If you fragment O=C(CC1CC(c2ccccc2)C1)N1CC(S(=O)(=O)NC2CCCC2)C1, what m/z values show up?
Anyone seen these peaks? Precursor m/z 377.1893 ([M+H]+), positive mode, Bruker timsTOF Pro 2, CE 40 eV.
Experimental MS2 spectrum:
#mz;I;assignment
67.0548;26;C5H7+
86.0970;41;C5H12N+
91.0546;999;C7H7+
98.0969;301;C6H12N+
105.0701;55;C8H9+
112.1126;262;C7H14N+
117.0707;40;C9H9+
124.1126;89;C8H14N+
129.0703;20;C10H9+
131.0857;46;C10H11+
137.0383;104;
141.1390;118;
145.1015;81;C11H13+
155.0859;82;C12H11+
173.0964;62;C12H13O+
205.1012;108;
Ion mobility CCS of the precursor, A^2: 197.4
